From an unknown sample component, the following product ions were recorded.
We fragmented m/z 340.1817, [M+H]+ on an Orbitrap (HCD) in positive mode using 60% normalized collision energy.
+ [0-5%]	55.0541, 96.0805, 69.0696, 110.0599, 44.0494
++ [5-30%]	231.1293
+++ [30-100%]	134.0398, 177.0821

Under [M+H]+, neutral M equals 340.1817 - 1.0073 = 339.1744 Da.
The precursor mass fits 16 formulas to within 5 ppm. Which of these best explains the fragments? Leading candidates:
C20H22FN3O -0.8 ppm, 100%
C13H19F2N9 +3.8 ppm, 99%
C17H23F2N3O2 -4.2 ppm, 100%
C15H25N5O2S +4.5 ppm, 100%
Explained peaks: C20H22FN3O ties C17H23F2N3O2. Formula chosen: C20H22FN3O (-0.8 ppm, RDBE 11).
Assign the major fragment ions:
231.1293 C14H16FN2+, loss of C6H7NO
177.0821 C10H10FN2+, loss of C10H13NO
134.0398 C8H5FN+, loss of C12H18N2O
Putative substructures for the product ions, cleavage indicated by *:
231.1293 *CC1CCCN(Cc2ccc(C#N)cc2F)C1
134.0398 *Cc1ccc(C#N)cc1F
The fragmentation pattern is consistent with Cc1cc(OCC2CCCN(Cc3ccc(C#N)cc3F)C2)ccn1, formula C20H22FN3O.
